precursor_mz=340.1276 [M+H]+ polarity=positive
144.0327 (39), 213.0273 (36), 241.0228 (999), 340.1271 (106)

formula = C16H16F3N3O2
smiles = O=C(c1ccc(-c2noc(C(F)(F)F)n2)cc1)N1CCCCCC1
instrument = Bruker timsTOF Pro 2
collision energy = 40 eV
ccs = 179.7
